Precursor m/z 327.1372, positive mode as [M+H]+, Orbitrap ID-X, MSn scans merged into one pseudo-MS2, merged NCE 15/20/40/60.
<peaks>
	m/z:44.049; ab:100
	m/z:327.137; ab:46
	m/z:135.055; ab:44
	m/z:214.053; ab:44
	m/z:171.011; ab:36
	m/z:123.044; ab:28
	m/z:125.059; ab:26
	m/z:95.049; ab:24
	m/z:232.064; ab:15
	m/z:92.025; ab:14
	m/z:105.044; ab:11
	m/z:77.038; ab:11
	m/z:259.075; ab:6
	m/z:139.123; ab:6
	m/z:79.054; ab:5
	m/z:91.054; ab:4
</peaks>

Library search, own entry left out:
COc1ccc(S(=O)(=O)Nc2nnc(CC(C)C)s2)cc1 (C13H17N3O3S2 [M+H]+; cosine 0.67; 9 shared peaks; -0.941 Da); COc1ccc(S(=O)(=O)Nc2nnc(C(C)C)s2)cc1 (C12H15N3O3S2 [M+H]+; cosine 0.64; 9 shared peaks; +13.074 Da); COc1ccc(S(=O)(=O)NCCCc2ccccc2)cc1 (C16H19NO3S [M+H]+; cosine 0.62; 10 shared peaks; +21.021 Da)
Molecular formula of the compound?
C15H22N2O4S
Composition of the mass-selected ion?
C15H23N2O4S+
Enter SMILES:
COc1ccc(S(=O)(=O)N(C)CC(=O)NC2CCCC2)cc1
